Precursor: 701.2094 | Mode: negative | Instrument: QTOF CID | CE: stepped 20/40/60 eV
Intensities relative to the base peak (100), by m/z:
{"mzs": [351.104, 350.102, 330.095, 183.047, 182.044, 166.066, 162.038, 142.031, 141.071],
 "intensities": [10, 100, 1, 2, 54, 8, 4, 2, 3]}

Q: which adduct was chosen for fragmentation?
[2M-H]-
Which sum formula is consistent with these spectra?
C18H16F3NO3
What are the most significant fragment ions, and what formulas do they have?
182.044 C6H7F3NO2-, 166.066 C12H8N-
Canonical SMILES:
C(F)(F)(F)C1CN(C(=O)Cc2cccc3ccccc23)CC1C(=O)O
